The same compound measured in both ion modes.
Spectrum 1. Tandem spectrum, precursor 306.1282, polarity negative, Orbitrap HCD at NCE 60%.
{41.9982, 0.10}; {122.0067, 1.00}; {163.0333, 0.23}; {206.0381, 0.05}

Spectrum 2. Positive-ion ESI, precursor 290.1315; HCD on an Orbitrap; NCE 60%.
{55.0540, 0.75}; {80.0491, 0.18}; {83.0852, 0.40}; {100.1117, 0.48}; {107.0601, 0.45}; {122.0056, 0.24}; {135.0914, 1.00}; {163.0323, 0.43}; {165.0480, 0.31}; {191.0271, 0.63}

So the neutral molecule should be 307.1355 from 306.1282 as [M-H]-, 307.1348 from 290.1315 as [M+H-H2O]+.
formula	C15H21N3O2S
fragments	from the [M+H-H2O]+ precursor, 191.0271 C9H7N2OS+; 163.0323 C8H7N2S+; 135.0914 C8H11N2+; 100.1117 C6H14N+; 55.0540 C4H7+
smiles	Cc1nc(-c2c[nH]c(C(=O)NC(C)(C)C(C)(C)O)c2)cs1
